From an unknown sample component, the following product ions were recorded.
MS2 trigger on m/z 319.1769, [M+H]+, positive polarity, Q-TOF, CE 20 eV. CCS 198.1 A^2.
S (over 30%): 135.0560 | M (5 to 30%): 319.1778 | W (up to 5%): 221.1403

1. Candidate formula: C16H22N4O3
2. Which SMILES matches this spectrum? CNc1ccc(C(=O)N2CCN(C(=O)C3CCCO3)CC2)cn1
